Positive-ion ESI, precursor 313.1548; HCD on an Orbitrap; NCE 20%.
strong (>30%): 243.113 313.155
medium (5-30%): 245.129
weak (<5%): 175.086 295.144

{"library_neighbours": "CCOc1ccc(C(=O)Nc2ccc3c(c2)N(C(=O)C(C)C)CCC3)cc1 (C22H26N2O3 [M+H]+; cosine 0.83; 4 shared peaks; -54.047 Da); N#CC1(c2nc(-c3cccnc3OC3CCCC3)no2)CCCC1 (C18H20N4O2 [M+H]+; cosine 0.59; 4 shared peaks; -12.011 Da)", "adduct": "[M+H]+", "formula": "C18H20N2O3", "fragments": "295.144 C18H19N2O2+; 245.129 C14H17N2O2+; 243.113 C14H15N2O2+", "smiles": "CC(C)C(=O)N1CCCc2ccc(NC(=O)c3ccco3)cc21"}
